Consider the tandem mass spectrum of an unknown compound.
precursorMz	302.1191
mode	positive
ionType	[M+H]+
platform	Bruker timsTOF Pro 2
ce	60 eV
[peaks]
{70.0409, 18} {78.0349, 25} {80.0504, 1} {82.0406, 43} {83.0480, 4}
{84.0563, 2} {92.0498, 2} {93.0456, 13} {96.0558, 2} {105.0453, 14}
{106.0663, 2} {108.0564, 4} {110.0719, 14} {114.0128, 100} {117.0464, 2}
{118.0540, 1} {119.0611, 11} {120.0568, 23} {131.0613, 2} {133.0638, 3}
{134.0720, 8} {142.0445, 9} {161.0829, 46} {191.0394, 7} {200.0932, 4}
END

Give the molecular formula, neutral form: C13H15N7S
Structure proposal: CCn1ncnc1CSc1nnc(-c2cccnc2)n1C
Q: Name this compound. 3-(5-{[(1-ethyl-1H-1,2,4-triazol-5-yl)methyl]sulfanyl}-4-methyl-4H-1,2,4-triazol-3-yl)pyridine
